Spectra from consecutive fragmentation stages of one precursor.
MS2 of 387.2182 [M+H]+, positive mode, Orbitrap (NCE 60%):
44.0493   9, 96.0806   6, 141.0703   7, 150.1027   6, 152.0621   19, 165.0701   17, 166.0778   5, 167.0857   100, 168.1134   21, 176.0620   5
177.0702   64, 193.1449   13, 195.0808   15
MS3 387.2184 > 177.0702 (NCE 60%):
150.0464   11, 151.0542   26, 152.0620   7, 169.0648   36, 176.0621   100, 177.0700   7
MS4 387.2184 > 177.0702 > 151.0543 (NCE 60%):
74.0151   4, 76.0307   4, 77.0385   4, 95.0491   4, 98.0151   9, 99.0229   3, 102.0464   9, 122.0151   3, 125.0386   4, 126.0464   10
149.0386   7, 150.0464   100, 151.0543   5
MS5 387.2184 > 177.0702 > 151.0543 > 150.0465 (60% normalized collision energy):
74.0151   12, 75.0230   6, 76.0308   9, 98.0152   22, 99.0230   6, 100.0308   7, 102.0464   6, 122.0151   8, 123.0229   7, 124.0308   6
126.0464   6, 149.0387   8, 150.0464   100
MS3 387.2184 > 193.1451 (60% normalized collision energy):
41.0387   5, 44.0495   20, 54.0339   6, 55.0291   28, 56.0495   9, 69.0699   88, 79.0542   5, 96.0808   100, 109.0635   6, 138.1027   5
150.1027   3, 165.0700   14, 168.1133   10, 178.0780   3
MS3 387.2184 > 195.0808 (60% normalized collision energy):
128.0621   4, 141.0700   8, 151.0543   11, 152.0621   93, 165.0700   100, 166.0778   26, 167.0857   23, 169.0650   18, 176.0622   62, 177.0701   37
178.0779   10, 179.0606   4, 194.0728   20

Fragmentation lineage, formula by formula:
C24H27N4O+ -(C10H18N4O)-> C14H9+ -(C2H2)-> C12H7+ -(H)-> C12H6+
C24H27N4O+ -(C14H10O)-> C10H17N4+
C24H27N4O+ -(C10H16N4)-> C14H11O+
1. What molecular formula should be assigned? C24H26N4O
2. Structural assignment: O=C(C1CC1c1ccc2ccccc2c1)N1CCn2c(nnc2C2CCCC2)C1
3. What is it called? 3-cyclopentyl-7-[2-(naphthalen-2-yl)cyclopropanecarbonyl]-5H,6H,7H,8H-[1,2,4]triazolo[4,3-a]pyrazine
